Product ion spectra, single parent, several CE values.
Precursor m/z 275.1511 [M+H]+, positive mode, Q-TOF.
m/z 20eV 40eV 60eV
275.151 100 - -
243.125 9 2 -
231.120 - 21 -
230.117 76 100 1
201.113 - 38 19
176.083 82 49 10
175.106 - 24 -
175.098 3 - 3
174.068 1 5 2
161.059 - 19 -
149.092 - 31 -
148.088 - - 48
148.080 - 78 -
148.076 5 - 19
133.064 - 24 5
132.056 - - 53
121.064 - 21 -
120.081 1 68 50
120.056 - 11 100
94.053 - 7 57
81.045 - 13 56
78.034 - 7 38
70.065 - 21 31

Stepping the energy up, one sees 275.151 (C14H19N4O2+) lose its lead to 120.056 (C6H6N3+).
formula	C14H18N4O2
smiles	C#CC(COC)NC(=O)c1ccc(N2CCCC2)nn1
